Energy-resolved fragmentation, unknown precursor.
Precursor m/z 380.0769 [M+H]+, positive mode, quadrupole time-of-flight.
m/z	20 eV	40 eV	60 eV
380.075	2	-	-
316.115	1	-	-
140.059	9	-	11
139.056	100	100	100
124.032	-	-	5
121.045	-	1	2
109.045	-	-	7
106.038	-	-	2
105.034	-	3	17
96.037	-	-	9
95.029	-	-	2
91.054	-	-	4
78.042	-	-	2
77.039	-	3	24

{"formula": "C18H15F2NO4S", "smiles": "COc1ccc(CS(=O)(=O)Cc2coc(-c3ccc(F)cc3)n2)cc1F"}
